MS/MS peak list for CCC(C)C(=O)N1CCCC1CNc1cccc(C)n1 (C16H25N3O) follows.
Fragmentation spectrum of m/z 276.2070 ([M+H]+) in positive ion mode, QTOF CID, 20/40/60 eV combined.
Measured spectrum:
84.081; 0.33,
92.050; 0.03,
109.076; 0.09,
168.139; 0.79,
192.150; 0.07,
258.196; 0.11,
276.207; 1.00
CCS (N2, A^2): 165.1
